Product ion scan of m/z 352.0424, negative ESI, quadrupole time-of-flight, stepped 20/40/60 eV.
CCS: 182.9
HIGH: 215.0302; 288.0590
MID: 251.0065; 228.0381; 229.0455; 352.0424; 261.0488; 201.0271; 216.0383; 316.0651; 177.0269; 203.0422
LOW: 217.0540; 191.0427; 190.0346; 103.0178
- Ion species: [M-H]-
- Give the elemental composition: C14H10ClF2N5O2
- Putative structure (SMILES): COC(=O)Cn1cc(C=C(Cl)c2nc3cc(F)c(F)cc3[nH]2)nn1
